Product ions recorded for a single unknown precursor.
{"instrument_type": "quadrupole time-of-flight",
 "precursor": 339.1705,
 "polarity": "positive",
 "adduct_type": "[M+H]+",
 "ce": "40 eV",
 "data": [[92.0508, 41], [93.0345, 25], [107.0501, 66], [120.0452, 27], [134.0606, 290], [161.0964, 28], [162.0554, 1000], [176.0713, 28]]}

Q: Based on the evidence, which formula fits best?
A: C20H22N2O3
Q: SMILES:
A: CC(=O)Nc1cccc(C(=O)N2CCC(c3ccc(O)cc3)CC2)c1
